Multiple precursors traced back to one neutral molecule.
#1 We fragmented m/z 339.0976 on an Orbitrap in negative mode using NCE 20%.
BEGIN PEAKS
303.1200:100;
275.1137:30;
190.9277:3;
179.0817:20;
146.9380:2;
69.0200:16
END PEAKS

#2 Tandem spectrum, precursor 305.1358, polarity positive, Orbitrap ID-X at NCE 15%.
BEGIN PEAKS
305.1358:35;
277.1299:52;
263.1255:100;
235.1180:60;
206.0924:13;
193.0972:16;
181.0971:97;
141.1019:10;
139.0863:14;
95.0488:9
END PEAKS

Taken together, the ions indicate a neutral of 304.1282 from 339.0976 as [M+Cl]-; 304.1285 from 305.1358 as [M+H]+.
1. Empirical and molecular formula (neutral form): C13H16N6O3
2. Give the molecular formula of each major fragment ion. from the [M+H]+ precursor, 263.1255 C11H15N6O2+; 193.0972 C10H13N2O2+; 181.0971 C9H13N2O2+; 139.0863 C7H11N2O+
3. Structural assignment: COc1ccc(NC(C)=O)cc1NC(=O)CCn1cnnn1
